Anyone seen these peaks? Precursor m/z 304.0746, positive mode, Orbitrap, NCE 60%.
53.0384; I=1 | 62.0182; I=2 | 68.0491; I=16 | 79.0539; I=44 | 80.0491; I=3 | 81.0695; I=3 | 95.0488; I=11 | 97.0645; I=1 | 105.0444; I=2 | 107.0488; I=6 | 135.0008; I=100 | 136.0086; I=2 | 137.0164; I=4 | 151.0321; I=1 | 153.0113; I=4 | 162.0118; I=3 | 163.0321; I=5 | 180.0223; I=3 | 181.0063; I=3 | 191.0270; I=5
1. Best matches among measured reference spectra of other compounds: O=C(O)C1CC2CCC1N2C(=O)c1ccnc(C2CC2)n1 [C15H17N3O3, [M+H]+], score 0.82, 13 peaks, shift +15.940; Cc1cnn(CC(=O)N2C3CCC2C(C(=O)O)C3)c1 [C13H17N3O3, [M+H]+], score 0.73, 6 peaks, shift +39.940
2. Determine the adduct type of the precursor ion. [M+H]+
3. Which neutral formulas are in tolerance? C14H13N3O3S (-1.4 ppm), C8H14N7O2PS (+2.0 ppm), C11H11F2N3O5 (+2.1 ppm), C12H7F2N7O (-2.3 ppm), C15H14NO4P (+4.2 ppm); 28 CHNOPSFCl formulas within 5 ppm
4. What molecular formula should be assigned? C14H13N3O3S
5. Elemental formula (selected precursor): C14H14N3O3S+
6. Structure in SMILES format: O=C(O)C1CC2CCC1N2C(=O)c1ncnc2ccsc12
